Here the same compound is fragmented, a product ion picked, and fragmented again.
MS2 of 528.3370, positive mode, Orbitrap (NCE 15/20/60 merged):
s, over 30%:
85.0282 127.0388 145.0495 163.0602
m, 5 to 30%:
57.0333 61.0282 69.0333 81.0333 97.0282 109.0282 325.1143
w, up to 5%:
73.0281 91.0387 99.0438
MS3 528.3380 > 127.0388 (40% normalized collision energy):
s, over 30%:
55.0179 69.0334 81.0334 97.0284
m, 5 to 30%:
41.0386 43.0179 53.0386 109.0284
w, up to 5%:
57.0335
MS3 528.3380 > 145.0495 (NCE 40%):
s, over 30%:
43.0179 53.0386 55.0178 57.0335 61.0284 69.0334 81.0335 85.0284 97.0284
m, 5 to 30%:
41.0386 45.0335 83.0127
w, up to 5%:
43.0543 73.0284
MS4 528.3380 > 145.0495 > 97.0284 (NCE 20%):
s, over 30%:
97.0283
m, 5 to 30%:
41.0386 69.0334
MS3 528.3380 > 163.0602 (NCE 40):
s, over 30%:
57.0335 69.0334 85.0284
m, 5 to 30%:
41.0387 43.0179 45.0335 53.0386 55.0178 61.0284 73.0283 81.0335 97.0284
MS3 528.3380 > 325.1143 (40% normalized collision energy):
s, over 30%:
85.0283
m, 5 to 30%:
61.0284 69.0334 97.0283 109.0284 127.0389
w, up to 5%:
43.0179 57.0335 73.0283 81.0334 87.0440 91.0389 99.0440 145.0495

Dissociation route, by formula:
C24H50NO11+ -(C18H43NO8)-> C6H7O3+
C24H50NO11+ -(C18H41NO7)-> C6H9O4+ -(CH4O2)-> C5H5O2+
C24H50NO11+ -(C18H39NO6)-> C6H11O5+
C24H50NO11+ -(C12H29NO)-> C12H21O10+
Adduct: [M+NH4]+
Formula: C24H46O11
Smiles: C1(OC2OC(CO)C(O)C(O)C2O)C(CO)OC(OCCCCCCCCCCCC)C(O)C1O
